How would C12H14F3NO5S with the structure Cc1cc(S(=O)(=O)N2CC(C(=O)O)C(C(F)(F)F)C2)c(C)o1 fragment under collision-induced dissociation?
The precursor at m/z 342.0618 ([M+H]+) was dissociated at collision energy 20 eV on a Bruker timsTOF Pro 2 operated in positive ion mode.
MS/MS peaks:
MZ | height | Annotation
---: | ---: | ---:
111.045 | 19 | 
124.078 | 5 | 
159.012 | 100 | 
166.048 | 44 | C6H7F3NO+
232.097 | 9 | 
244.093 | 17 | 
260.089 | 25 | 
278.096 | 11 | 
